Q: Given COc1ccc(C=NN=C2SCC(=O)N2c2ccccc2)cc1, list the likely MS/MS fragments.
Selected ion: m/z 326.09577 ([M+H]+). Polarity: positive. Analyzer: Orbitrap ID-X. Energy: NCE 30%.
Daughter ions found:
(119.06035,4) (C7H7N2+)
(125.05947,4)
(134.05989,64) (C8H8NO+)
(135.05518,7)
(163.03250,6) (C8H7N2S+)
(193.04300,100) (C9H9N2OS+)
(218.03839,12) (C10H8N3OS+)
(326.09601,26) (C17H16N3O2S+)
